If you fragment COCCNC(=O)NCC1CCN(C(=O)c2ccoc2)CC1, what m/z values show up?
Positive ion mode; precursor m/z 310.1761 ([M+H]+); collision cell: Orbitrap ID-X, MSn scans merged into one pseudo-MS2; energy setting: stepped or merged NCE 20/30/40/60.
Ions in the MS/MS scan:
| m/z | rel. int. |
|---|---|
| 44.049 | 490 |
| 76.075 | 614 |
| 95.013 | 999 |
| 192.102 | 217 |
| 209.128 | 328 |
| 235.108 | 499 |
| 278.150 | 53 |
| 310.176 | 178 |
